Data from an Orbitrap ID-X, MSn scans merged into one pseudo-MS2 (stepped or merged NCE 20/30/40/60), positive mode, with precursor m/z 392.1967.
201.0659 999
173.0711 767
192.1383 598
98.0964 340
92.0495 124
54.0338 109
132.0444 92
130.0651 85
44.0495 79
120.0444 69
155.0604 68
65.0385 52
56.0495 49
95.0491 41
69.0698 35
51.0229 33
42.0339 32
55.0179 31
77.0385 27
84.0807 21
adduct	[M+H]+
formula	C23H25N3O3
rdbe	13
smiles	O=C(CCc1nc2ccccc2c(=O)[nH]1)N1CCC(COc2ccccc2)CC1
